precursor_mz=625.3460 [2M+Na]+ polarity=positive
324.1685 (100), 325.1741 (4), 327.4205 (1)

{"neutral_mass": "301.1790", "formula": "C17H23N3O2", "instrument": "Bruker timsTOF Pro 2", "collision_energy": "20/40/60 eV combined", "ccs": "241.9"}
